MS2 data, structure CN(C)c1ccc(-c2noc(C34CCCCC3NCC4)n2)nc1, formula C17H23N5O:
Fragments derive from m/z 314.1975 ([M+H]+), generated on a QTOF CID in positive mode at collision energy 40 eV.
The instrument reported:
79.054   2%
82.065   3%
95.086   10%
121.077   8%
122.097   4%
124.113   100%
163.098   33%
